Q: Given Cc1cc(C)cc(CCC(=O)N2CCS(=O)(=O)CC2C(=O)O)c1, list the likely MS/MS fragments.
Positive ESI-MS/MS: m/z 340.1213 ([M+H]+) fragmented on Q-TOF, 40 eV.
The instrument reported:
abundant, above 30% of base peak: 119.086 [C9H11+] 133.102 [C10H13+] 161.097 [C11H13O+]
less abundant, 5-30%: 91.055 [C7H7+] 105.071 [C8H9+] 131.087 [C10H11+] 134.028 [C4H8NO2S+]
low abundance, below 5%: 118.078 [C9H10+]
